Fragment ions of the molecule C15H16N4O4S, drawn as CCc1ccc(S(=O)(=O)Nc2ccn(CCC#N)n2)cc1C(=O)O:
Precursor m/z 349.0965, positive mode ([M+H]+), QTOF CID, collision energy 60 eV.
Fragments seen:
77.039	40
78.047	41
96.056	100
103.055	61
104.062	29
132.057	31
135.068	22
156.081	20
